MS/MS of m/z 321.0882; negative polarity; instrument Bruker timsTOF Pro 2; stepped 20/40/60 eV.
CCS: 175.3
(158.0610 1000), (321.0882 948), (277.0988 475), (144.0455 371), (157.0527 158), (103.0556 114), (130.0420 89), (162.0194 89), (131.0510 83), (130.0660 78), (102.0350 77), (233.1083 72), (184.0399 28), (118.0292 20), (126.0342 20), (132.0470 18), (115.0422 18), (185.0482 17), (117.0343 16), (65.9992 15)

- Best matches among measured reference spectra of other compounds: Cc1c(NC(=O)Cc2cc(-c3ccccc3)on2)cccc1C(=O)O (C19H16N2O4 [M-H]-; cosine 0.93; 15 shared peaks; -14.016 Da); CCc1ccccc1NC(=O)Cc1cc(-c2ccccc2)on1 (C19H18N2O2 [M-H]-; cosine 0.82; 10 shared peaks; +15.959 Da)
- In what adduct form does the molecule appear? [M-H]-
- Molecular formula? C18H14N2O4
- Which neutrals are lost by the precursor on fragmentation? CO2 (carbon dioxide) to 277.0988
- Output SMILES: O=C(Cc1cc(-c2ccccc2)on1)Nc1cccc(C(=O)O)c1
